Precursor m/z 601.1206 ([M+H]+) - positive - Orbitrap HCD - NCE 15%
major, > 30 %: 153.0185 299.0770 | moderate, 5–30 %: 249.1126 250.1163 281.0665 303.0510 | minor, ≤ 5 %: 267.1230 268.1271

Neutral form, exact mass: 600.1115. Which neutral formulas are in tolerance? C20H35Cl2O14P (-1.4 ppm), C30H28Cl2FN2O4P (-2.4 ppm), C28H24O15 (+3.0 ppm); 515 CHNOPSFCl formulas within 5 ppm. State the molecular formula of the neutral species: C28H24O15. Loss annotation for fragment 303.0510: C13H14O8. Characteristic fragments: 153.0185 = flavonoid A-ring RDA ion (1,3A+). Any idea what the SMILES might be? c1c(O)cc2oc(-c3ccc(O)c(O)c3)c(OC3OC(C)C(O)C(OC(=O)c4cc(O)c(O)c(O)c4)C3O)c(=O)c2c1O. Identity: 3''-Galloylquercitrin.
